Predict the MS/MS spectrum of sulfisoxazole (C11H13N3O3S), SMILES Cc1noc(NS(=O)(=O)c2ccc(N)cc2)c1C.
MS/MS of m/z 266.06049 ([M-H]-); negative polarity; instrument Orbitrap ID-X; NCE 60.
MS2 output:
peaks = [(171.02281, 82, "C6H7N2O2S-"), (156.01202, 41, "C6H6NO2S-"), (108.04504, 16), (92.05011, 22, "C6H6N-"), (79.98072, 39, "H2NO2S-"), (78.97285, 31, "HNO2S-"), (63.96195, 100, "O2S-"), (41.99810, 42)]
